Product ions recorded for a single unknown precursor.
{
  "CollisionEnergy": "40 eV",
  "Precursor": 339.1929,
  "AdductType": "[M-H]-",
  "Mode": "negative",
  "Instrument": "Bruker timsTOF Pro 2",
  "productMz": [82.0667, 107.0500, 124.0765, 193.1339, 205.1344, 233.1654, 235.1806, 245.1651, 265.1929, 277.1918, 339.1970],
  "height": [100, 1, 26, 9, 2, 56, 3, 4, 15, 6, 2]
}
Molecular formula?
C17H28N2O5
Can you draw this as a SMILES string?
COCCC1(C(=O)N2CCN(C3(C(=O)O)CCOC3)CC2)CCC1
Name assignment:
3-{4-[1-(2-methoxyethyl)cyclobutanecarbonyl]piperazin-1-yl}oxolane-3-carboxylic acid
